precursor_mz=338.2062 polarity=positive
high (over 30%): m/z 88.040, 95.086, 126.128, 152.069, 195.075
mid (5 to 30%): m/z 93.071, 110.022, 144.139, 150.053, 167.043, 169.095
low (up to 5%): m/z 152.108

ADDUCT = [M+H]+
FORMULA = C15H26F3N3O2
SMILES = CN(CC1CCCCC1O)C(=O)NC1CCN(CC(F)(F)F)C1
NAME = 1-[(2-hydroxycyclohexyl)methyl]-1-methyl-3-[1-(2,2,2-trifluoroethyl)pyrrolidin-3-yl]urea
INSTRUMENT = Bruker timsTOF Pro 2
COLLISION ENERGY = 40 eV
CCS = 176.6
